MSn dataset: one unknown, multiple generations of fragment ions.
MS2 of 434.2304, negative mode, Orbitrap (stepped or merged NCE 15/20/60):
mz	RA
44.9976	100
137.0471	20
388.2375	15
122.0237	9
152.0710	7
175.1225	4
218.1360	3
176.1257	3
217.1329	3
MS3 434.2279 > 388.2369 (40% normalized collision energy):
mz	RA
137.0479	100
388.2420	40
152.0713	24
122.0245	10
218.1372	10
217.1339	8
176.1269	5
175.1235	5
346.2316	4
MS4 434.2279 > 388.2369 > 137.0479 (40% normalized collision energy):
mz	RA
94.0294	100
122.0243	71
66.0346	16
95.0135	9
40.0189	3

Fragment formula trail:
C22H32N3O6- -(NO2)-> C22H32N2O4- -(C15H25NO2)-> C7H7NO2-
1. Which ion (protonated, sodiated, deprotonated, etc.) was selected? [M+HCOO]-
2. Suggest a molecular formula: C21H31N3O4
3. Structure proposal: COc1cccc(NC(=O)NC2CC3CCC(C2)N3C2CCOCC2)c1OC
4. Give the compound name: 1-(2,3-Dimethoxyphenyl)-3-[8-(oxan-4-yl)-8-azabicyclo[3.2.1]octan-3-yl]urea
